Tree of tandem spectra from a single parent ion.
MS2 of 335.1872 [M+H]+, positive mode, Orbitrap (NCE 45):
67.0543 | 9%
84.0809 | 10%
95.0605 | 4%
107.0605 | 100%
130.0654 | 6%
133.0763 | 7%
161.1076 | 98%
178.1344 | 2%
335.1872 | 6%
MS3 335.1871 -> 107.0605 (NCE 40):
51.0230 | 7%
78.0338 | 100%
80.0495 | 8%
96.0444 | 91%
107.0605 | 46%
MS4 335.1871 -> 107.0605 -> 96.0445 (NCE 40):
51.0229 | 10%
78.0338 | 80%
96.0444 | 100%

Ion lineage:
C20H23N4O+ -(C14H16N2O)-> C6H7N2+
{"formula": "C20H22N4O", "smiles": "N#Cc1ccc(CCC(=O)NCC2CCCN2c2ccccn2)cc1"}
